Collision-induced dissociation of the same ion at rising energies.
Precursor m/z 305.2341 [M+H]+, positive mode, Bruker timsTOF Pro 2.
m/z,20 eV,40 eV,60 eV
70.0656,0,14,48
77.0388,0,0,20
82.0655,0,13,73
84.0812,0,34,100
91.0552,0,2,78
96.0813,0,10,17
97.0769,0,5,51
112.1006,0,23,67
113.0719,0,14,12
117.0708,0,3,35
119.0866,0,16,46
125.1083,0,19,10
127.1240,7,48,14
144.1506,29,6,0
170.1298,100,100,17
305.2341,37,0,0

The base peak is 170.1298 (C8H16N3O+) when the collision energy is low and 84.0812 (C5H10N+) when it is high.
{"formula": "C17H28N4O", "smiles": "CCc1ccccc1CNC(=O)NCC1CN(C)CCN1C", "name": "1-[(1,4-dimethylpiperazin-2-yl)methyl]-3-[(2-ethylphenyl)methyl]urea"}
